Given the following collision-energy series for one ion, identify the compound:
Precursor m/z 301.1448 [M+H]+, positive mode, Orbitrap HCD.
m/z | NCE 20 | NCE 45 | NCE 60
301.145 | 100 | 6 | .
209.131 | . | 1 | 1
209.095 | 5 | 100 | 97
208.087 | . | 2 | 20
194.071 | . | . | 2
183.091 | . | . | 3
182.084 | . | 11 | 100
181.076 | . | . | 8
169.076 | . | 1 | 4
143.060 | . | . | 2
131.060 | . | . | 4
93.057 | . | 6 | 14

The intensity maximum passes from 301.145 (C19H17N4+) at low energy to 182.084 (C12H10N2+) at high energy.
MS2 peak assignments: 209.095 C13H11N3+; 208.087 C13H10N3+; 182.084 C12H10N2+; 93.057 C6H7N+
Which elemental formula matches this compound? C19H16N4
What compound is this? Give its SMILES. c1cncc(CNc2ccc(-c3cn4ccccc4n3)cc2)c1
